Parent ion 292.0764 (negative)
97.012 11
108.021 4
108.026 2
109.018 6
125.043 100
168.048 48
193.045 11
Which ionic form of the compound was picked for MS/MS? [M-H]-. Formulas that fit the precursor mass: C13H15N3O3S (+0.9 ppm), C14H16NO4P (+6.8 ppm), C9H15N3O8 (-7.6 ppm); 43 CHNOPSFCl formulas within 10 ppm. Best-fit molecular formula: C13H15N3O3S. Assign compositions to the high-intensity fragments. 168.048 C8H10NOS-, 125.043 C7H9S-, 109.018 C5H3NO2-, 108.021 C4H2N3O-, 97.012 C5H5S-. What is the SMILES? CCCc1ccc(C(=O)Nc2ccn(CC(=O)O)n2)s1. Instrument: Bruker timsTOF Pro 2. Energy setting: 40 eV. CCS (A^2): 243.9.
